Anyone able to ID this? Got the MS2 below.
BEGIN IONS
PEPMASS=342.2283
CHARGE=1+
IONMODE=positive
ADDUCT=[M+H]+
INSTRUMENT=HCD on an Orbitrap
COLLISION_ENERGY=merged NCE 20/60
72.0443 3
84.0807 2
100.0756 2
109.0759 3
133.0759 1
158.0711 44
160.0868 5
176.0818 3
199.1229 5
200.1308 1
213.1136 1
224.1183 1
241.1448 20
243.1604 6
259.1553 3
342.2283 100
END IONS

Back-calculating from [M+H]+, 342.2283 - 1.0073 yields a neutral mass of 341.2210 Da.
My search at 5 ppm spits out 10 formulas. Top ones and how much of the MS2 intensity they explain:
C15H32FNO6 -1.0 ppm, 22%
C19H27N5O -1.6 ppm, 100%
C16H28FN5O2 -4.9 ppm, 12%
m/z 158.0711 unexplained by C15H32FNO6; explained by C19H27N5O as C9H8N3+.
Fragment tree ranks C19H27N5O first (-1.6 ppm, RDBE 9).
Annotated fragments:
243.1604 C14H19N4+, loss of C5H9NO
241.1448 C14H17N4+, loss of C5H11NO
160.0868 C9H10N3+, loss of C10H18N2O
158.0711 C9H8N3+, loss of C10H20N2O
Fragmentation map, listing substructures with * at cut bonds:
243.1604 *c1nc(N2CCCCC2)c2c(C)cc(C)nc2n1
241.1448 *c1nc(N2CCCCC2)c2c(C)cc(C)nc2n1
160.0868 *c1nc(*)c2c(C)cc(C)nc2n1
158.0711 *c1nc(*)c2c(C)cc(C)nc2n1
The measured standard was N,N-DIETHYL-5,7-DIMETHYL-4-(PIPERIDIN-1-YL)PYRIDO[2,3-D]PYRIMIDINE-2-CARBOXAMIDE (C19H27N5O), SMILES n1c(C(=O)N(CC)CC)nc(N2CCCCC2)c2c(C)cc(C)nc12.
